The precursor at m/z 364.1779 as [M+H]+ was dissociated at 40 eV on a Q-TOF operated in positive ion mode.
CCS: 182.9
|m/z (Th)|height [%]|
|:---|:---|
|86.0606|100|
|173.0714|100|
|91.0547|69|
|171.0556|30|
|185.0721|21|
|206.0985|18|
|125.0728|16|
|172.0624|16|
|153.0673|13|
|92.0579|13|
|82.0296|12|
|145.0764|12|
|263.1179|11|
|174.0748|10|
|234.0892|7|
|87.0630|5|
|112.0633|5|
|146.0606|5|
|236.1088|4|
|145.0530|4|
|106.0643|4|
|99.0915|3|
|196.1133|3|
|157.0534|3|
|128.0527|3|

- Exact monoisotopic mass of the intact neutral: 363.1695
- Can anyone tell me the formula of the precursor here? C20H22N5O2+
- Top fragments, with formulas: 145.0530 C7H5N4+; 91.0547 C7H7+; 86.0606 C4H8NO+
- Peaks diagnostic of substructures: 91.0547 = benzyl/tropylium
- Which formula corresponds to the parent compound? C20H21N5O2
- Rings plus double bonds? 13
- Please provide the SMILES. CN(C)C(=O)Cn1cc(C(=O)Nc2ccccc2Cc2ccccc2)nn1
